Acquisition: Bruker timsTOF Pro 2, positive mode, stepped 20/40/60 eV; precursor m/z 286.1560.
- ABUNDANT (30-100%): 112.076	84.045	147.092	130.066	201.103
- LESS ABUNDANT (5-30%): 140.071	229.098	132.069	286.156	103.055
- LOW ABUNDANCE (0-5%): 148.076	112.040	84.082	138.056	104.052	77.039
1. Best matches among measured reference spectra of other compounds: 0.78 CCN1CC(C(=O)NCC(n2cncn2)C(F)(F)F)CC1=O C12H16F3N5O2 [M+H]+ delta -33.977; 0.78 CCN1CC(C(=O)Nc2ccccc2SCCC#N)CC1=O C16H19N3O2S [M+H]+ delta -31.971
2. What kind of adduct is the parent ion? [M+H]+
3. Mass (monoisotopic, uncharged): 285.1477
4. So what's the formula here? C16H19N3O2
5. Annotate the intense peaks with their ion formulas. 229.098 C13H13N2O2+, 201.103 C12H13N2O+, 147.092 C9H11N2+, 132.069 C8H8N2+, 112.076 C6H10NO+, 103.055 C8H7+, 84.082 C5H10N+, 84.045 C4H6NO+
6. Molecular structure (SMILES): CCc1ccccc1-c1noc(C2CC(=O)N(CC)C2)n1
